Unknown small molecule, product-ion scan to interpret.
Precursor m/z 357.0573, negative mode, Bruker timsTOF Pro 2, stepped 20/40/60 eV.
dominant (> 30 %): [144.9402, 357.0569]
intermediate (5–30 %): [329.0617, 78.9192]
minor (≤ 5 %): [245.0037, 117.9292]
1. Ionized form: [M-H]-
2. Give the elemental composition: C13H19BrN4O3
3. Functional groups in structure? amide; lactam; alcohol; pyrazole; aryl bromide
4. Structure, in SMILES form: O=C(CN1CCCCC(O)C1=O)NCCn1cc(Br)cn1
